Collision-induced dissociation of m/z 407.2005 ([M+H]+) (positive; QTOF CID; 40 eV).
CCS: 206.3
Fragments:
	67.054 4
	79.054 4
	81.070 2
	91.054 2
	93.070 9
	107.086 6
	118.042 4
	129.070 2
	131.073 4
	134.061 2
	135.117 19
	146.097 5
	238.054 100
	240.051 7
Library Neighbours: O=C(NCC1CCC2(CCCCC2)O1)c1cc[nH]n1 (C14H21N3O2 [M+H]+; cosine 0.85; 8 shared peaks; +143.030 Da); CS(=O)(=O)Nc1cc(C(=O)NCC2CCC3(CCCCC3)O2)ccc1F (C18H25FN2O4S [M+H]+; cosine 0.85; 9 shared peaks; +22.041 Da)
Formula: C21H30N2O4S
Precursor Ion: C21H31N2O4S+
Rdbe: 8
Groups: amide, sulfonamide, benzene ring
Smiles: C1CC(CNC(=O)c2cc(S(=O)(=O)NC3CC3)ccc2C)OC12CCCCC2
